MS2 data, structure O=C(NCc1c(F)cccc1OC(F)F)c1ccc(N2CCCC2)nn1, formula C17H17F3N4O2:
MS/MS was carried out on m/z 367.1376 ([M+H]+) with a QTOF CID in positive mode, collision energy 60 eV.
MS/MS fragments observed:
Large (>30%): 127.0357 [C7H5F2+]. Medium (5-30%): 77.0391 [C6H5+] / 78.0343 / 81.0452 [C4H5N2+] / 95.0607 / 101.0203 / 107.0283 [C7H4F+] / 109.0451 [C7H6F+] / 120.0813 / 125.0400 [C7H6FO+] / 148.0793 / 175.0370 [C8H6F3O+].
